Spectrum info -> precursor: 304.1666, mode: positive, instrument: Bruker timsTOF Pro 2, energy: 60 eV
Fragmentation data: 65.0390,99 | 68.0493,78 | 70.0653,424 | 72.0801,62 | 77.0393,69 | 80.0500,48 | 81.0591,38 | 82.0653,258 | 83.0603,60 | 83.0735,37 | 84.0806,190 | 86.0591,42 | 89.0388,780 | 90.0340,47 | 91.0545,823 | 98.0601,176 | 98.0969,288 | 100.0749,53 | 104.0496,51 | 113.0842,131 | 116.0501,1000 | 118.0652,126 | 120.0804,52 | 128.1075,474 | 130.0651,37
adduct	[M+H]+
formula	C16H21N3O3
name	4-[2-(2-methylmorpholin-4-yl)ethyl]-3-(2-methylphenyl)-4,5-dihydro-1,2,4-oxadiazol-5-one
smiles	Cc1ccccc1-c1noc(=O)n1CCN1CCOC(C)C1
